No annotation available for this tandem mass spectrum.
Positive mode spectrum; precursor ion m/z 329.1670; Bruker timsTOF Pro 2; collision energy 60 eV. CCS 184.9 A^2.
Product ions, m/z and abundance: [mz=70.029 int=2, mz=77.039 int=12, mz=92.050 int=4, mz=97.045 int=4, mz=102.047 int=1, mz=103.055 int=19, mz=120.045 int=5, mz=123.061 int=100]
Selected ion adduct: [M+H]+
Neutral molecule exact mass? 328.1587
How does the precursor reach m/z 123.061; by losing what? C11H14N2O2
Give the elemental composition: C19H21FN2O2
Proposed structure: Cc1ccc(F)cc1CNc1ccc(C(=O)N2CCOCC2)cc1
